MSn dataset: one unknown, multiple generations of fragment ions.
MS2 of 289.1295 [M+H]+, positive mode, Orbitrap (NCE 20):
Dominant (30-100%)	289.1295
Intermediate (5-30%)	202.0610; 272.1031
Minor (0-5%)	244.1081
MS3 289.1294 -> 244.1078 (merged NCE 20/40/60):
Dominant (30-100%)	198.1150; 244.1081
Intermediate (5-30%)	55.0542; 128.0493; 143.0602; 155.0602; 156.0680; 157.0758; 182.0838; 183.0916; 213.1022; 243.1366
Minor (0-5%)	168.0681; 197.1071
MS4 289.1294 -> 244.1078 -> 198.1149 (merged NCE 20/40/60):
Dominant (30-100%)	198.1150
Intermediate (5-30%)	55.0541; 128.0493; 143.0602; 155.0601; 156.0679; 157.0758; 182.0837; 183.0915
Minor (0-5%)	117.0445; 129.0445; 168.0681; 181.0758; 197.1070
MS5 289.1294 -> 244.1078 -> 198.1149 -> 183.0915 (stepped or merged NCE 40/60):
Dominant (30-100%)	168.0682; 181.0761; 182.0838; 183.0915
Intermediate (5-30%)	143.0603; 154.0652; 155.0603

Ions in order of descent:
C14H17N4O3+ -(CH3NO)-> C13H14N3O2+ -(NO2)-> C13H14N2+ -(CH3)-> C12H11N2+
- What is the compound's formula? C14H16N4O3
- SMILES: CC(C)(CNc1ccnc2c([N+](=O)[O-])cccc12)C(N)=O
